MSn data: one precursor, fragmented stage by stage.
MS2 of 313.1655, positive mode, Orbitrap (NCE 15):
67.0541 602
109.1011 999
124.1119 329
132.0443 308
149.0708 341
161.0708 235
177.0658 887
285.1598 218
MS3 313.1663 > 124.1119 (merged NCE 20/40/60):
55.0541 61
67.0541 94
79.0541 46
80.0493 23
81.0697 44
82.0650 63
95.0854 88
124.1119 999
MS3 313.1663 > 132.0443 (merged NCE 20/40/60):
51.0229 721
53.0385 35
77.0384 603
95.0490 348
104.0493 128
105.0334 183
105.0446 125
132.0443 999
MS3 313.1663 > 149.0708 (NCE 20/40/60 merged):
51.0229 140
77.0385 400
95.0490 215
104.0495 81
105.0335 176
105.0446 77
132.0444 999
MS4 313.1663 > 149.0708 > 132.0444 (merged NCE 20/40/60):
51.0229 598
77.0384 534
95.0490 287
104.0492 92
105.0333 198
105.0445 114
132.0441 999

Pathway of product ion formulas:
C17H21N4O2+ -(C9H7N3O2)-> C8H14N+
1. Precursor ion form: [M+H]+
2. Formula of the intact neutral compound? C17H20N4O2
3. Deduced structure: O=C(Cn1nnc2ccccc2c1=O)NCCC1=CCCCC1
